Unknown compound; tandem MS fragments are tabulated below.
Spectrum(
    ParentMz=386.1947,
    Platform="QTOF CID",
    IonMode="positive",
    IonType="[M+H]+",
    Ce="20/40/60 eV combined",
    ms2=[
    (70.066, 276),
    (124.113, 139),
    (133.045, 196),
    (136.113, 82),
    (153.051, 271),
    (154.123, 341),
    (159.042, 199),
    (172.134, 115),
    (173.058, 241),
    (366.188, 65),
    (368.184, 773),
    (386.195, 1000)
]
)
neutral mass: 385.1865
precursor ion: C20H27F3NO3+
fragments: 368.184 C20H25F3NO2+, 173.058 C9H8F3+, 154.123 C9H16NO+, 153.051 C9H7F2+, 70.066 C4H8N+
neutral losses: H2O (water) to 368.184
diagnostic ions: 70.066 = pyrrolinium (proline/pyrrolidine immonium)
formula: C20H26F3NO3
rdbe: 7
groups: amide, alcohol, benzene ring, pyrrolidine, trifluoromethyl
smiles: CC(CC(=O)N1CCCC1C1COCCC1O)c1ccccc1C(F)(F)F
